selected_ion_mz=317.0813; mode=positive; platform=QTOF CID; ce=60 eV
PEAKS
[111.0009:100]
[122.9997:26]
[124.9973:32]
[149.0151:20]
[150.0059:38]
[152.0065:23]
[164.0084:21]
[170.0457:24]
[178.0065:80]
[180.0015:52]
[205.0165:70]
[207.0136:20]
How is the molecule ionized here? [M+H]+. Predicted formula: C15H13ClN4O2. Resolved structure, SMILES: C#CCNC(=O)CNC(=O)c1c[nH]nc1-c1cccc(Cl)c1.
